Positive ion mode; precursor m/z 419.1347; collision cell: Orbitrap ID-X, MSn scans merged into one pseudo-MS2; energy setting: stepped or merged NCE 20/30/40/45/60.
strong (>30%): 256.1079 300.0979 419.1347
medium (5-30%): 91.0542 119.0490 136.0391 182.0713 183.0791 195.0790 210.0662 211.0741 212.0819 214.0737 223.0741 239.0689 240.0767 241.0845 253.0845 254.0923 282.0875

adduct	[M+H]+
neutral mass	418.1277
formula	C22H18N4O5
name	N-(2H-1,3-BENZODIOXOL-5-YL)-7-(3,4-DIMETHOXYPHENYL)PYRAZOLO[1,5-A]PYRIMIDINE-2-CARBOXAMIDE
smiles	COc1ccc(-c2ccnc3cc(C(=O)Nc4ccc5c(c4)OCO5)nn23)cc1OC
